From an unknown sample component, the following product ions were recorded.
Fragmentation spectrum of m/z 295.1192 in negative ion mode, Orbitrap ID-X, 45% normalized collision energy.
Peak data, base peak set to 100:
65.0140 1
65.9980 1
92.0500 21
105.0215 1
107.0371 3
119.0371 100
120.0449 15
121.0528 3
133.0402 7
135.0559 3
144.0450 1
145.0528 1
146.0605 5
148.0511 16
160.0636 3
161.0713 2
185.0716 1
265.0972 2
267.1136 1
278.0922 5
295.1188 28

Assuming [M-H]-, what neutral mass results? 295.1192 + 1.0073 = 296.1265 Da.
A 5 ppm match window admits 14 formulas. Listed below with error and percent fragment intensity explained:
C8H20N6O4S -0.7 ppm, 19%
C11H16F4N4O +1.5 ppm, 78%
C9H13FN10O +2.3 ppm, 95%
C16H16N4O2 -2.9 ppm, 99%
C8H18ClFN8O -3.8 ppm, 79%
On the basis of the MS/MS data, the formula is C16H16N4O2 (-2.9 ppm; 11 rings and double bonds).
Interpretation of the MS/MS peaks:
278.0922 C16H12N3O2-, loss of ammonia (H3N)
148.0511 C7H6N3O-, loss of C9H9NO
133.0402 C7H5N2O-, loss of C9H10N2O
120.0449 C7H6NO-, loss of C9H9N3O
92.0500 C6H6N-, loss of C10H9N3O2
Explained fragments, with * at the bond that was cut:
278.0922 *c1cc(O)c(C)cc1N=Nc1ccc2c(c1)CCC(=O)N2
148.0511 *N=Nc1cc(C)c(O)cc1N
133.0402 *N=Nc1cc(C)c(O)cc1*
120.0449 *c1cc(C)c(O)cc1N
This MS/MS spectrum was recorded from Cc1cc(N=Nc2ccc3c(c2)CCC(=O)N3)c(N)cc1O, which has the formula C16H16N4O2.
